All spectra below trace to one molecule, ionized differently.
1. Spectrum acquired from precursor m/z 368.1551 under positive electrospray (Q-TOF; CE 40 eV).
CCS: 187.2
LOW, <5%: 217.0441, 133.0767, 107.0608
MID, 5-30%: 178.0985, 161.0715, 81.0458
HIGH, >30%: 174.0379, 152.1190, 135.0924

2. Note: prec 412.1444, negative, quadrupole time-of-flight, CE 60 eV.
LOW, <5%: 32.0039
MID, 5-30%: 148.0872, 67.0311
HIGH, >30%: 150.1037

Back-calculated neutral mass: 367.1478 from 368.1551 as [M+H]+; 367.1462 from 412.1444 as [M+HCOO]-.
formula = C19H21N5OS
fragments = from the [M+H]+ precursor, 178.0985 C9H12N3O+; 174.0379 C10H8NS+; 152.1190 C8H14N3+; 135.0924 C8H11N2+; 81.0458 C4H5N2+
smiles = O=C(NCc1csc(-c2ccccc2)n1)N1CCCCC1c1cc[nH]n1
